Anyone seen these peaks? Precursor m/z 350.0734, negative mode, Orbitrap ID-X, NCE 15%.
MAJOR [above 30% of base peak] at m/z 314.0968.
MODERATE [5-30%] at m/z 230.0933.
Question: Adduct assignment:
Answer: [M+Cl]-
Question: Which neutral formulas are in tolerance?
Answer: C16H17N3O2S (-0.5 ppm), C11H18ClN7S (+2.2 ppm), C10H23Cl2N5S (-3.6 ppm); 25 CHNOPSFCl formulas within 5 ppm
Question: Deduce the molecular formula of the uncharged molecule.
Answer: C16H17N3O2S
Question: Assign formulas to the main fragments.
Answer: 314.0968 C16H16N3O2S-; 230.0933 C12H12N3O2-
Question: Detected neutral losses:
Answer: ClH (hydrogen chloride) to 314.0968
Question: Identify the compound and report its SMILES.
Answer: c1(NCCCO)nc2ccccc2n1CC(=O)c1cccs1
